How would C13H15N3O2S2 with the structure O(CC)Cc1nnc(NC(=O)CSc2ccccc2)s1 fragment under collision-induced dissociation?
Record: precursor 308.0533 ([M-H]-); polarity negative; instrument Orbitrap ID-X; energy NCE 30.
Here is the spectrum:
minor: 72.986 234.069
intermediate: 57.975 [CNS-] 109.011 [C6H5S-] 149.006 [C8H5OS-]
dominant: 158.039 [C5H8N3OS-] 191.028 308.053 [C13H14N3O2S2-]
